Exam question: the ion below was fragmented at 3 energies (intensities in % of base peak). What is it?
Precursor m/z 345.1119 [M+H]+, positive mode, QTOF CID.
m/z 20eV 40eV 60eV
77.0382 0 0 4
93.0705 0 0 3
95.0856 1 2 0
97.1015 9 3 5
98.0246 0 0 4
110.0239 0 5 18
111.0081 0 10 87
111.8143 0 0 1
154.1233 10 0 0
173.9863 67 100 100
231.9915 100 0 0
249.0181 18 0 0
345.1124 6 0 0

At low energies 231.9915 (C7H6NO6S+) dominates the spectrum; 173.9863 (C5H4NO4S+) does so at high energies.
{"fragments": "249.0181 C7H9N2O6S+; 231.9915 C7H6NO6S+; 173.9863 C5H4NO4S+; 111.0081 C5H3O3+; 110.0239 C5H4NO2+", "formula": "C14H20N2O6S", "smiles": "CC1CCC(NC(=O)COC(=O)c2ccc(S(N)(=O)=O)o2)CC1"}
